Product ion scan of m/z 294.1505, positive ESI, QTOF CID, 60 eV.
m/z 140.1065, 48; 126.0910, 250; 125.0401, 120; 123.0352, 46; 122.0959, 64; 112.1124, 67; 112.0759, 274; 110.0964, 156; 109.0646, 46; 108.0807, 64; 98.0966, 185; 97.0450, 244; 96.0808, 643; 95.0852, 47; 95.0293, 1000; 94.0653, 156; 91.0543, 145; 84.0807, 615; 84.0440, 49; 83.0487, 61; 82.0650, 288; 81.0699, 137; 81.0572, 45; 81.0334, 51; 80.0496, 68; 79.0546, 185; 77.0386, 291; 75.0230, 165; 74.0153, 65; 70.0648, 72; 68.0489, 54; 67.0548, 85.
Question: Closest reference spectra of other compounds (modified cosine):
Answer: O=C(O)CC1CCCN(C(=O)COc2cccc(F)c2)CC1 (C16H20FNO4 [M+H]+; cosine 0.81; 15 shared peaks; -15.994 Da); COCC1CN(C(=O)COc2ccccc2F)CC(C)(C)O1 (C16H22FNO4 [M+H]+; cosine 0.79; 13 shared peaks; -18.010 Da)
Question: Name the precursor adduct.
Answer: [M+H]+
Question: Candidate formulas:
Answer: C16H20FNO3 (+1.7 ppm), C13H25Cl2N3 (+2.3 ppm), C12H19N7S (+3.3 ppm), C11H21ClFN5O (+4.6 ppm), C9H17F2N7O2 (+7.0 ppm); 18 CHNOPSFCl formulas within 10 ppm
Question: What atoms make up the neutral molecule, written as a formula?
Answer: C16H20FNO3
Question: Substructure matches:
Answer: amide; benzene ring; piperidine; aryl fluoride
Question: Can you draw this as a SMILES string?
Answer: O=C(COc1ccc(F)cc1)N1CCCC2(CCOC2)C1
